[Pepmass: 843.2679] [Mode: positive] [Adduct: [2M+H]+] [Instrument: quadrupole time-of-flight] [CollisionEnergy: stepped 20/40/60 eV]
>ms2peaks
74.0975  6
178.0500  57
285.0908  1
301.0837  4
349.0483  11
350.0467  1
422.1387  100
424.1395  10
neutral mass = 421.1308
formula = C19H23N3O6S
smiles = c1(O)ccc(S(=O)(=O)N(CC)CC)cc1NC(=O)c1cccc(OCC(N)=O)c1
